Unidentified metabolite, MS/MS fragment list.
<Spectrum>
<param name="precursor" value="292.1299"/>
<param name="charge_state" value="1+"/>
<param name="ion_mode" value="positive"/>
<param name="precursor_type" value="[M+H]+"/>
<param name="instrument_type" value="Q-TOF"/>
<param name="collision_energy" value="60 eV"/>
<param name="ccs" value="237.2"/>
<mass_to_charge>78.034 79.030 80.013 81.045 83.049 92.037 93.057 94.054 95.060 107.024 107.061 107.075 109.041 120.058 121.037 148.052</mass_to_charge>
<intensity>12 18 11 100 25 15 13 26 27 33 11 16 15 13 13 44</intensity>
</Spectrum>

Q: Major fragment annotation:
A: 148.052 C7H6N3O+; 120.058 C6H6N3+; 93.057 C6H7N+; 92.037 C5H4N2+; 83.049 C5H7O+
Q: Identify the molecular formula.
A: C14H17N3O4
Q: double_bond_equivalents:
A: 8
Q: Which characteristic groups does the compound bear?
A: carboxylic acid, amide, pyridine
Q: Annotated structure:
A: Cc1noc2ncc(NC(=O)CC(C)(C)CC(=O)O)cc12
